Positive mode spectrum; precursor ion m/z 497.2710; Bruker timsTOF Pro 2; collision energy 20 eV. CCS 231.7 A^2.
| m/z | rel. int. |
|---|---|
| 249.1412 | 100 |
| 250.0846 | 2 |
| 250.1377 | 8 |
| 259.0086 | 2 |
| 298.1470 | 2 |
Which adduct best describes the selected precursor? [2M+H]+. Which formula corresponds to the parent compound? C14H17FN2O.
